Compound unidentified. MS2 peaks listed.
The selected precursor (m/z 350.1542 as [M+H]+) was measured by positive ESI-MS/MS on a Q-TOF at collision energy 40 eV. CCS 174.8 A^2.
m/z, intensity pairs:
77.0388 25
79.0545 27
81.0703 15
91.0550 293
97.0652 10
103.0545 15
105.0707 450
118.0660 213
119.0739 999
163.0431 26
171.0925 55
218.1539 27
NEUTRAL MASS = 349.1460
PRECURSOR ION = C17H24N3O3S+
FRAGMENTS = 171.0925 C11H11N2+; 119.0739 C8H9N+; 118.0660 C8H8N+; 105.0707 C8H9+; 91.0550 C7H7+
DIAGNOSTIC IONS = 91.0550 = benzyl/tropylium; 77.0388 = phenyl
FORMULA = C17H23N3O3S
RDBE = 8
GROUPS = sulfonamide, benzene ring, pyrazole
SMILES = O=S(=O)(CC1CCOCC1)NCc1ccc(Cn2cccn2)cc1
